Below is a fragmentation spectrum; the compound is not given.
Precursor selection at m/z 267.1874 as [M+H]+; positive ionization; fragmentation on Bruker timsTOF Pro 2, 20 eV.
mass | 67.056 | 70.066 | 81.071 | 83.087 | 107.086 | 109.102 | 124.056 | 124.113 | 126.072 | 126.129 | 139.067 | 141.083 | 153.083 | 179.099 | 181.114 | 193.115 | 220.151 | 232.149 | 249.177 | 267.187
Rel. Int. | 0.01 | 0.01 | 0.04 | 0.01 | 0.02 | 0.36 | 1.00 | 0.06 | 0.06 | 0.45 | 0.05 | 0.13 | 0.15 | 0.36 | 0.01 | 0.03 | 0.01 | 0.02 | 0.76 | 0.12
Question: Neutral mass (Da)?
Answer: 266.1794
Question: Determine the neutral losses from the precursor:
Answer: H2O (water) to 249.177
Question: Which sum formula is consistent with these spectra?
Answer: C15H23FN2O
Question: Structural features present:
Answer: alcohol; secondary amine; pyridine; aryl fluoride
Question: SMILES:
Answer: OC(C(C)C)C1(CNC(C)c2cncc(F)c2)CC1
